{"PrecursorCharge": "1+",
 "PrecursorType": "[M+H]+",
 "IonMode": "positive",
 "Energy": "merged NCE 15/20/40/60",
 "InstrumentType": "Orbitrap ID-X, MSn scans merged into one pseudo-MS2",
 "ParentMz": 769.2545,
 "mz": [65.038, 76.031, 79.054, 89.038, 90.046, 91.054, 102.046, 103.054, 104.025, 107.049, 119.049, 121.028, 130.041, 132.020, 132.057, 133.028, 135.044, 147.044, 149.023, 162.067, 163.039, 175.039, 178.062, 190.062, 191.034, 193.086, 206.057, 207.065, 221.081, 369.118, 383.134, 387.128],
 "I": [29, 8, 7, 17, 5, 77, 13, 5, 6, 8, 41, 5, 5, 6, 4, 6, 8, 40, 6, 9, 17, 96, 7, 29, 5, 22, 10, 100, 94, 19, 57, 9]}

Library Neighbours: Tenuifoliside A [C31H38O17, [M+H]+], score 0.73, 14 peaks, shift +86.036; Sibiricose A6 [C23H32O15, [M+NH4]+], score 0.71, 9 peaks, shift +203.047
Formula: C35H44O19
Fragments: 383.134 C18H23O9+, 221.081 C12H13O4+, 207.065 C11H11O4+, 175.039 C10H7O3+, 91.054 C7H7+
Class: Phenylpropanoids and polyketides > Cinnamic acids and derivatives
Np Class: Shikimates and Phenylpropanoids / Lignans
Name: Tenuifoliside C
Smiles: COc1cc(C=CC(=O)OCC2OC(OC3(CO)OC(CO)C(O)C3OC(=O)C=Cc3cc(OC)c(OC)c(OC)c3)C(O)C(O)C2O)cc(OC)c1O
Main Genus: Polygala
